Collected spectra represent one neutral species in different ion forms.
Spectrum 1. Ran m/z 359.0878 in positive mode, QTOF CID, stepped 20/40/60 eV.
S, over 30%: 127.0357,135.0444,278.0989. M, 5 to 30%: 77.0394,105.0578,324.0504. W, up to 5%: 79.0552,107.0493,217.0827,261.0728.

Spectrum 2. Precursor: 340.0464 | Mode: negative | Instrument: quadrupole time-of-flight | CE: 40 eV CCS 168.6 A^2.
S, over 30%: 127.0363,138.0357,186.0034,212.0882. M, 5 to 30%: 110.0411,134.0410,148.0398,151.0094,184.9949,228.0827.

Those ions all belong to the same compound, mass 341.0540 from 359.0878 as [M+NH4]+, 341.0537 from 340.0464 as [M-H]-.
Assigned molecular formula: C15H13F2NO4S. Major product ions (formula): from the [M+NH4]+ precursor, 324.0504 C15H12F2NO3S+; 135.0444 C8H7O2+; 127.0357 C7H5F2+; 107.0493 C7H7O+; 105.0578 C7H7N+. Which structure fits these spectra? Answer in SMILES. O=C(O)c1cccc(CNS(=O)(=O)Cc2c(F)cccc2F)c1. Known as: 3-{[(2,6-difluorophenyl)methanesulfonamido]methyl}benzoic acid.
